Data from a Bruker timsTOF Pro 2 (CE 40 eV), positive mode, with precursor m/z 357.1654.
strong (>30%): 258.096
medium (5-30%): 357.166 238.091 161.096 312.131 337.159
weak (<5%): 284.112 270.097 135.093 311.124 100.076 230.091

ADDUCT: [M+H]+
FORMULA: C15H19F3N6O
SMILES: Cc1c(N2CCN3CCOCC3C2)nn2c(C(F)(F)F)nnc2c1C
